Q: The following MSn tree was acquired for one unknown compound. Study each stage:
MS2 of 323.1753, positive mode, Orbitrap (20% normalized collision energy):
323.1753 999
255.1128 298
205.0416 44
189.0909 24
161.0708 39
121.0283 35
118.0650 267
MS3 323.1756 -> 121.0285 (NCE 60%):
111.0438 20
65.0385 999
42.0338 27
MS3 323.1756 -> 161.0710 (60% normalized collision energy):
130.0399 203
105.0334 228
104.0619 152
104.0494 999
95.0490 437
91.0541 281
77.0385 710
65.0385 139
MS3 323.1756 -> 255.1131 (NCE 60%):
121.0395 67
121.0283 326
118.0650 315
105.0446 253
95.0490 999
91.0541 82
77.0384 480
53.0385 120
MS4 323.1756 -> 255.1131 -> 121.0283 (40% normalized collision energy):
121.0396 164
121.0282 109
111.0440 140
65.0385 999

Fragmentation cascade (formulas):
C20H23N2O2+ -(C13H18N2)-> C7H5O2+
C20H23N2O2+ -(C11H14O)-> C9H9N2O+
C20H23N2O2+ -(C5H8)-> C15H15N2O2+ -(C8H10N2)-> C7H5O2+
{"adduct": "[M+H]+", "formula": "C20H22N2O2", "name": "4-(cyclopentyloxy)-N'-(1-phenylethylidene)benzohydrazide", "smiles": "CC(=NNC(=O)c1ccc(OC2CCCC2)cc1)c1ccccc1"}
